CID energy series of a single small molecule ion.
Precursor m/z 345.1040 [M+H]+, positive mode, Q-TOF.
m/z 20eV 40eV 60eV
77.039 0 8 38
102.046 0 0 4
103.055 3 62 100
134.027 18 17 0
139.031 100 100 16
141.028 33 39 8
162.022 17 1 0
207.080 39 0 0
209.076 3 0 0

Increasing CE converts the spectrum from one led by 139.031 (C8H8Cl+) to one led by 103.055 (C8H7+).
FRAGMENTS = 162.022 C5H8NO3S+, 139.031 C8H8Cl+, 134.027 C4H8NO2S+, 103.055 C8H7+, 77.039 C6H5+
FORMULA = C15H21ClN2O3S
SMILES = CC(NC(=O)CS(=O)C(C)c1ccccc1Cl)C(=O)N(C)C
